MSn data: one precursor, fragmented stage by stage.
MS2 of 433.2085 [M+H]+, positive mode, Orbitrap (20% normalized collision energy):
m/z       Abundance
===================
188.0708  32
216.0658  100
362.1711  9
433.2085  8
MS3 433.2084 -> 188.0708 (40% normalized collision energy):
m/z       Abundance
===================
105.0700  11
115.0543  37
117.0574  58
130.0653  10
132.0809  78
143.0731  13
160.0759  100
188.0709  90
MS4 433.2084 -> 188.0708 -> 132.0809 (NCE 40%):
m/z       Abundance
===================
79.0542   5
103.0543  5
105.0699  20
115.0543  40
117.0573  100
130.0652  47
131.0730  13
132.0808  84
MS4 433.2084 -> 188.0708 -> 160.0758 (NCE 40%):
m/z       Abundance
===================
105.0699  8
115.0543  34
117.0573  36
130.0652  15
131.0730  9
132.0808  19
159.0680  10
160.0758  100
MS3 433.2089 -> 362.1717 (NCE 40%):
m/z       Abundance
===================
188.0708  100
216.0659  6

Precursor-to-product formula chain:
C21H29N4O6+ -(C10H19N3O4)-> C11H10NO2+ -(C2O2)-> C9H10N+
C21H29N4O6+ -(C10H19N3O4)-> C11H10NO2+ -(CO)-> C10H10NO+
C21H29N4O6+ -(C3H5NO)-> C18H24N3O5+
Which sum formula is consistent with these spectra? C21H28N4O6. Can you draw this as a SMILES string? Cc1c(CC(=O)NCCCCC(NC(=O)C(C)N)C(=O)O)c(=O)oc2cc(N)ccc12. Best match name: D-Ala-Lys-AMCA.
